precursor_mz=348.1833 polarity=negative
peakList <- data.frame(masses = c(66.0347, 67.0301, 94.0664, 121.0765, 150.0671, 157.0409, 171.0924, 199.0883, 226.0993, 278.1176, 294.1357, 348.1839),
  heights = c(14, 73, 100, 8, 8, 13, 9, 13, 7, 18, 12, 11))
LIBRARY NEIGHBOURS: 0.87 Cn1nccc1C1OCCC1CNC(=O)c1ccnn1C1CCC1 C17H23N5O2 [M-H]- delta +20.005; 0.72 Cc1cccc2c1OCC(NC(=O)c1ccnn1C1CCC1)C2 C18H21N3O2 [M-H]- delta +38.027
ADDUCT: [M-H]-
CANDIDATE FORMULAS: C20H23N5O (+0.9 ppm), C9H26ClF2N9O (-3.2 ppm), C20H28FNOS (+8.6 ppm); 31 CHNOPSFCl formulas within 10 ppm
FORMULA: C20H23N5O
NAME: 1-cyclobutyl-N-[1-phenyl-5-(propan-2-yl)-1H-pyrazol-4-yl]-1H-pyrazole-5-carboxamide
SMILES: CC(C)c1c(NC(=O)c2ccnn2C2CCC2)cnn1-c1ccccc1
INSTRUMENT: Bruker timsTOF Pro 2
COLLISION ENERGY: 40 eV
CCS: 194.3
